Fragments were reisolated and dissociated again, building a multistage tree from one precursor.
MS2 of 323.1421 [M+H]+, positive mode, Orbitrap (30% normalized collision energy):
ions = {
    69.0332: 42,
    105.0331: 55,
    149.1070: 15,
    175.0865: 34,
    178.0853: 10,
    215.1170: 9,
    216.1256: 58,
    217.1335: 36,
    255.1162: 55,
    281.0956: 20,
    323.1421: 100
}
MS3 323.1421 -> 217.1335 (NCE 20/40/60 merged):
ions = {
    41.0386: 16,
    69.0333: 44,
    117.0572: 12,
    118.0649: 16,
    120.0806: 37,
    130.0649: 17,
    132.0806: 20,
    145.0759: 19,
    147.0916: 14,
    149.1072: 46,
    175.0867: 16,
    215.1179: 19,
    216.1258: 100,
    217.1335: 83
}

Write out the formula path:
C16H23N2O3S+ -(C3H6O2S)-> C13H17N2O+
1. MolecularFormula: C16H22N2O3S
2. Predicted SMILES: CC(C)S(=O)(=O)Nc1ccc2c(c1)CN(C(=O)C1CC1)CC2
